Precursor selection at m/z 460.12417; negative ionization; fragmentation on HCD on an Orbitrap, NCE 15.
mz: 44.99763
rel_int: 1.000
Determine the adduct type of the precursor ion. [M+HCOO]-
Mass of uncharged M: 415.1254
Candidate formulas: C22H22FNO4S (+1.5 ppm), C23H15F2N5O (+3.6 ppm), C19H20F3NO6 (+4.1 ppm); 87 CHNOPSFCl formulas within 5 ppm
Which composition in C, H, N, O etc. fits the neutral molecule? C22H22FNO4S
Identify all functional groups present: alcohol; aniline nitrogen; sulfonamide; benzene ring; aryl fluoride
SMILES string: Cc1ccc(S(=O)(=O)N(CC(O)COc2ccccc2)c2ccc(F)cc2)cc1
